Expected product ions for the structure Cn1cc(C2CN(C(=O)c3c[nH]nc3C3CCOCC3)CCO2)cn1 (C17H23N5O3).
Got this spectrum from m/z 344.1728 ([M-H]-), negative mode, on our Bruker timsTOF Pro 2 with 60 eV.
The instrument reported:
mz,intensity
106.0537,23
119.0248,6
119.0611,7
121.0409,23
121.0772,65
132.0330,7
133.0410,100
133.0777,11
135.0559,8
146.0360,5
147.0568,16
148.0532,8
149.0358,5
149.0720,8
151.0876,5
159.0564,6
174.0671,6
176.0830,5
188.0832,5
314.1637,5
Ion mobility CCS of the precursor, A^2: 183.3
